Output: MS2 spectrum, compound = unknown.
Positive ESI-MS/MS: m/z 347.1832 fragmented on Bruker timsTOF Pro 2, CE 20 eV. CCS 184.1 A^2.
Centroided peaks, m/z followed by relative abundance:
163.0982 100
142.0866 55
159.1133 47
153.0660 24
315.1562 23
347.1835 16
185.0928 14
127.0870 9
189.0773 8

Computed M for [M+H]+: 347.1832 - 1.0073 = 346.1759
Elemental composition C16H22N6O3 (+1.7 ppm, RDBE 9), picked from 49 formulas within 10 ppm.
Fragment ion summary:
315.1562 C15H19N6O2+, loss of methanol (CH4O)
185.0928 C8H13N2O3+, loss of C8H10N4
163.0982 C8H11N4+, loss of C8H12N2O3
159.1133 C7H15N2O2+, loss of C9H8N4O
153.0660 C7H9N2O2+, loss of C9H14N4O
142.0866 C7H12NO2+, loss of C9H11N5O
127.0870 C6H11N2O+, loss of C10H12N4O2
Annotation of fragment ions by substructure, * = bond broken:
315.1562 *C(=O)N1CCCC(NC(=O)Nc2cnc3c(c2)c(C)nn3C)C1
185.0928 *C(=O)NC1CCCN(C(=O)OC)C1
163.0982 *Nc1cnc2c(c1)c(C)nn2C
159.1133 *NC1CCCN(C(=O)OC)C1
Assigned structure COC(=O)N1CCCC(NC(=O)Nc2cnc3c(c2)c(C)nn3C)C1; molecular formula C16H22N6O3.
